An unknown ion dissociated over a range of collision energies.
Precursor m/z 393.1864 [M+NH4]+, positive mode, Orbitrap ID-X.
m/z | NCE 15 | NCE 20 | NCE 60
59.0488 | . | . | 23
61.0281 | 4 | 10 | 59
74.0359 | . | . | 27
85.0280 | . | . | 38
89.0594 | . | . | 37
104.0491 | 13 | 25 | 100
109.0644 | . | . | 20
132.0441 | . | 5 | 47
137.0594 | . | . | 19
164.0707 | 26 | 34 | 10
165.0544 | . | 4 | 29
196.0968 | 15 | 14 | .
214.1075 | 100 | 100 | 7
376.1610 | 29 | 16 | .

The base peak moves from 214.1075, C10H16NO4+, at the lowest energy to 104.0491, C7H6N+, at the highest.
Q: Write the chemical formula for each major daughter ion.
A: 376.1610 C16H26NO9+; 214.1075 C10H16NO4+; 196.0968 C10H14NO3+; 165.0544 C9H9O3+; 164.0707 C9H10NO2+; 137.0594 C8H9O2+; 132.0441 C8H6NO+; 109.0644 C7H9O+
Q: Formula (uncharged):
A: C16H25NO9
Q: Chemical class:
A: Organic oxygen compounds > Organooxygen compounds
Q: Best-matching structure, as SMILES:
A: COC1CC(OC2OC(CO)C(O)C(O)C2O)C(=CC#N)C(O)C1OC
Q: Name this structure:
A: Simmondsin
